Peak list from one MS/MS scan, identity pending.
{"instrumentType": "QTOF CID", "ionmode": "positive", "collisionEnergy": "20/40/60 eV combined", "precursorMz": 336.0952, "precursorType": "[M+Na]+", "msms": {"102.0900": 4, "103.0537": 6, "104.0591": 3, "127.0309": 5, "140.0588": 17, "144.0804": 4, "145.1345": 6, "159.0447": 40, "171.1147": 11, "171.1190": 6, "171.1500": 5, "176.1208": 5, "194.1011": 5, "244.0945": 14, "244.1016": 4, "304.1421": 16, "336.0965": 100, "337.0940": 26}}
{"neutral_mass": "313.1063", "precursor_ion": "C16H15N3NaO4+", "formula": "C16H15N3O4", "rdbe": "11", "groups": "amide, benzene ring, morpholine, furan", "smiles": "Cc1cccc2cc(C(=O)N3CCOCC3c3ncon3)oc12", "name": "4-(7-methyl-1-benzofuran-2-carbonyl)-3-(1,2,4-oxadiazol-3-yl)morpholine"}
